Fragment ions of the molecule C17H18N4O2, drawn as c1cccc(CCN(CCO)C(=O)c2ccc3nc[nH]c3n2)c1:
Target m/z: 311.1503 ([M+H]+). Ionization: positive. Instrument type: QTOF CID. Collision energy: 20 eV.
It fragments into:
- big peaks (30-100%): 293.1406 [C17H17N4O+]	148.1127 [C10H14N+]
- mid-size peaks (5-30%): 311.1512 [C17H19N4O2+]	189.0774 [C9H9N4O+]	164.0455	146.0352 [C7H4N3O+]	105.0702 [C8H9+]
CCS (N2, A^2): 168.6
